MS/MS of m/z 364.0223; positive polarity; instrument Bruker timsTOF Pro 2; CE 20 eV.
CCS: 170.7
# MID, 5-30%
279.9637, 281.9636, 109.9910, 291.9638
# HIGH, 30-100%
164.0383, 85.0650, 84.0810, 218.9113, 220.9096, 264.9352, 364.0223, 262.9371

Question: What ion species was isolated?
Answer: [M+H]+
Question: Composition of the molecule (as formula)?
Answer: C13H18BrNO4S
Question: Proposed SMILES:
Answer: CCOc1ccc(Br)cc1S(=O)(=O)NCC1CCCO1
